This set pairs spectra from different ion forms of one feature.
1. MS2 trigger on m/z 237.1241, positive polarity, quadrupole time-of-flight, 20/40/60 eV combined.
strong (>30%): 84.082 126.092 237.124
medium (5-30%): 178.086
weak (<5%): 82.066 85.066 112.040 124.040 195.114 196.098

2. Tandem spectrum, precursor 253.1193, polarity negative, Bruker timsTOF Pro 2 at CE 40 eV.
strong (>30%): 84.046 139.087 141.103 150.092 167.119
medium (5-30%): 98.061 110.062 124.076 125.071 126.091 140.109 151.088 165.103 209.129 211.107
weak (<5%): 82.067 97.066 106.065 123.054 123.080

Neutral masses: 254.1274 from 237.1241 as [M+H-H2O]+, 254.1266 from 253.1193 as [M-H]-.
Q: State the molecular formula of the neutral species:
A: C12H18N2O4
Q: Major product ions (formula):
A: from the [M+H-H2O]+ precursor, 178.086 C10H12NO2+; 126.092 C7H12NO+; 124.040 C6H6NO2+; 84.082 C5H10N+
Q: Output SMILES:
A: O=C(C)NC1CCCN(C(=O)C2CC2C(=O)O)C1
